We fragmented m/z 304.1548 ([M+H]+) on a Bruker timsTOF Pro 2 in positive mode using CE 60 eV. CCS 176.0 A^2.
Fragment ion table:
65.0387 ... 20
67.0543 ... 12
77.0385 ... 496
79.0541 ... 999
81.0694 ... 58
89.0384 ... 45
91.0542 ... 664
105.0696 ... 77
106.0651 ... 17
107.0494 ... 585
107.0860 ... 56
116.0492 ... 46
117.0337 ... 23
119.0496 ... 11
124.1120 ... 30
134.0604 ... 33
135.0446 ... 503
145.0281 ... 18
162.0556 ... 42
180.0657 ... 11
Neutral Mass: 303.1471
Precursor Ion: C17H22NO4+
Fragments: 135.0446 C8H7O2+, 107.0494 C7H7O+, 91.0542 C7H7+, 79.0541 C6H7+, 77.0385 C6H5+
Diagnostic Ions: 91.0542 = benzyl/tropylium; 77.0385 = phenyl
Formula: C17H21NO4
Rdbe: 8
Groups: carboxylic acid; amide; alcohol; benzene ring
Smiles: O=C(Cc1ccc(C(=O)O)cc1)NC1CC2CCC(C1)C2O
